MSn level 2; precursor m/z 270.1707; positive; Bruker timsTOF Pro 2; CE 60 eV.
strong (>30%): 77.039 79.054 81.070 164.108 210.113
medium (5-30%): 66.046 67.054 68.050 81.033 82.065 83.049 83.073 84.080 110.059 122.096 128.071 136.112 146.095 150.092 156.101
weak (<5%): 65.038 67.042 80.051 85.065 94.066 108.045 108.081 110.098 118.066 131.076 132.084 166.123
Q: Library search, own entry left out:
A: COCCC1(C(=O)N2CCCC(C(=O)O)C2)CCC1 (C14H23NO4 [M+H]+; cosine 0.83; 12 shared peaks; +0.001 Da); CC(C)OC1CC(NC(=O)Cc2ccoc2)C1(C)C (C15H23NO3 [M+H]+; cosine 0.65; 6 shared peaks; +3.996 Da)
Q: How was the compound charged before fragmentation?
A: [M+H]+
Q: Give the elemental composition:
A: C14H23NO4
Q: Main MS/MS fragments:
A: 164.108 C10H14NO+, 81.070 C6H9+, 79.054 C6H7+
Q: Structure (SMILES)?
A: COCCC1(C(=O)N2CCC(C)(C(=O)O)C2)CCC1
